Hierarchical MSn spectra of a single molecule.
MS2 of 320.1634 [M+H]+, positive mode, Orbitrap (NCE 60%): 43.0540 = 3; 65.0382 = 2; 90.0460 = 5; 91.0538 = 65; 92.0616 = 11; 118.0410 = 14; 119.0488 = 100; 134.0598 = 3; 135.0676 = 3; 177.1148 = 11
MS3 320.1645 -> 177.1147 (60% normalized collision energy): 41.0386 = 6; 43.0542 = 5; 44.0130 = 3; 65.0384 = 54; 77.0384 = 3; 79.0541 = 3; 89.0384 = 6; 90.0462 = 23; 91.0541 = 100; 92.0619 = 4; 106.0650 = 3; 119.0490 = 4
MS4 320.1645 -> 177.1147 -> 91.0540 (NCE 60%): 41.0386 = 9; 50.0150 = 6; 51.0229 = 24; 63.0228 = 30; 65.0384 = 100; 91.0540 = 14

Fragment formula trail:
C21H22NO2+ -(C10H7O)-> C11H15NO+ -(C4H8NO)-> C7H7+
- Chemical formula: C21H21NO2
- Putative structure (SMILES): O=C(NCCC)c1cccc(COc2ccc3ccccc3c2)c1
